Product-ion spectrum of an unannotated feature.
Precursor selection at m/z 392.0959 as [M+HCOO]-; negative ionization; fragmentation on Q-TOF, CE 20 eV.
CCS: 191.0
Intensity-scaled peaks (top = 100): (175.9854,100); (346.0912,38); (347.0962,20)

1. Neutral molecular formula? C13H21N3O4S2
2. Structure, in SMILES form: CNS(=O)(=O)c1csc(C(=O)NC2CCN(CCOC)C2)c1
